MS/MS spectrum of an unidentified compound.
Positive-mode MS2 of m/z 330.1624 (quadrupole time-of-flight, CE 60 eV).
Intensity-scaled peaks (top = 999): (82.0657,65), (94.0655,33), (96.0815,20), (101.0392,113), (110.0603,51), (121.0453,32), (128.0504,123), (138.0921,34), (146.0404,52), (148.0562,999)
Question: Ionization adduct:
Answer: [M+H]+
Question: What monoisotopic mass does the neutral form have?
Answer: 329.1540
Question: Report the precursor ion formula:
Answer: C18H21FN3O2+
Question: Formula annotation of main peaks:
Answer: 148.0562 C9H7FN+; 146.0404 C9H5FN+; 110.0603 C6H8NO+; 94.0655 C6H8N+; 82.0657 C5H8N+
Question: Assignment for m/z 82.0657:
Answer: C5H8N+
Question: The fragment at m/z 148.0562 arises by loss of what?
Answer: C9H14N2O2
Question: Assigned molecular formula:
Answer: C18H20FN3O2
Question: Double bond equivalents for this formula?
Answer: 10
Question: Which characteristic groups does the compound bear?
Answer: amide; lactam; benzene ring; indole; aryl fluoride
Question: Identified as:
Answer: 2-(6-fluoro-1H-indol-3-yl)-N-{6-oxo-5-azaspiro[3.5]nonan-9-yl}acetamide
Question: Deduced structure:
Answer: O=C(Cc1c[nH]c2cc(F)ccc12)NC1CCC(=O)NC12CCC2
